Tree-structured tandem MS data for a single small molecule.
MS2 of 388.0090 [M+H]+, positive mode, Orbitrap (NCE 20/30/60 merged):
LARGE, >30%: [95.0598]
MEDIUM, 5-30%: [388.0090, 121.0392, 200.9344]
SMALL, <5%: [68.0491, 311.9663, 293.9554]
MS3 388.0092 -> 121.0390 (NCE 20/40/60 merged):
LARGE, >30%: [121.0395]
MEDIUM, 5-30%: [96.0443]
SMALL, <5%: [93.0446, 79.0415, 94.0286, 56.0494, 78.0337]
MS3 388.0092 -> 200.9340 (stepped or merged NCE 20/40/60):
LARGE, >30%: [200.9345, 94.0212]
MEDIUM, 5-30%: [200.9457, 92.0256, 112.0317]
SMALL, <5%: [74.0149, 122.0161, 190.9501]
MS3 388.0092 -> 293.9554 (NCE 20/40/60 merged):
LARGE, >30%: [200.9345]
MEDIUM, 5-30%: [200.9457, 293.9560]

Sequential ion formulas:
C17H12BrFN3O2+ -(C11H7BrFNO)-> C6H5N2O+
C17H12BrFN3O2+ -(C10H9N3O)-> C7H3BrFO+
1. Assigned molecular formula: C17H11BrFN3O2
2. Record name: ERK5-IN-2
3. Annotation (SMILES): O=C(Nc1cccnc1)c1cc(C(=O)c2c(F)cccc2Br)c[nH]1
